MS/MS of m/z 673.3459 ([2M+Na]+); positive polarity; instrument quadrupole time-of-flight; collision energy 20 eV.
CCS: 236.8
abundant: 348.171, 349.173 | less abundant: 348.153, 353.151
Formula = C19H23N3O2
